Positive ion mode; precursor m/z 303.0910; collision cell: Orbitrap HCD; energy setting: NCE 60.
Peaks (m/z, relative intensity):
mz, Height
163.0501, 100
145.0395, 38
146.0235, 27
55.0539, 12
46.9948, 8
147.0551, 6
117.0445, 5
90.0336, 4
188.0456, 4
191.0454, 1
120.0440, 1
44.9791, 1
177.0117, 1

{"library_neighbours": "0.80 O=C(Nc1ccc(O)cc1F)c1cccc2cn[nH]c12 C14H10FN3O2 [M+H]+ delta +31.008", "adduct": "[M+H]+", "candidate_formulas": "C14H14N4O2S (-0.1 ppm), C8H13F3N4O5 (-0.3 ppm), C10H19FO7S (+0.6 ppm); 26 CHNOPSFCl formulas within 5 ppm", "formula": "C14H14N4O2S", "precursor_ion": "C14H15N4O2S+", "fragments": "55.0539 C4H7+; 46.9948 CH3S+", "smiles": "CCCCSc1nc(=O)c2nc3ccccc3c(=O)n2[nH]1"}
